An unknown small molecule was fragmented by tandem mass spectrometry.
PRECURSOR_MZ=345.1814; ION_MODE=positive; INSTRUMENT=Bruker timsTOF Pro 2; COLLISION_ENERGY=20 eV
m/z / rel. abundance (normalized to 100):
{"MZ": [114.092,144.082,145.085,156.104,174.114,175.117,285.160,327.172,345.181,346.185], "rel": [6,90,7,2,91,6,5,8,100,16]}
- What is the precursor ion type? [M+H]+
- Formula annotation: C19H24N2O4
- functional_groups: carboxylic acid, amide, benzene ring, indole
- SMILES: Cn1cc(CC(=O)N(CCC(=O)O)CC2CCCO2)c2ccccc21
